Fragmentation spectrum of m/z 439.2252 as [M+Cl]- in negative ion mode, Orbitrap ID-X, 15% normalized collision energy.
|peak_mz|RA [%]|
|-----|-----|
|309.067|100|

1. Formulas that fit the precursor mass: C22H38F2O2S (-0.6 ppm), C24H36O5 (-1.2 ppm), C21H37FO6 (-4.0 ppm), C12H34ClFN10O2 (+4.8 ppm); 19 CHNOPSFCl formulas within 5 ppm
2. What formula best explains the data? C24H36O5
3. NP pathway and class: Polyketides / Cyclic polyketides
4. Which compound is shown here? lovastatin
5. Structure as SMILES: C1=C2C=CC(C)C(CCC3CC(O)CC(=O)O3)C2C(OC(=O)C(C)CC)CC1C
6. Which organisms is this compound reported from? Aspergillus terreus, Monascus ruber, Monascus purpureus, Monascus pilosus, among others
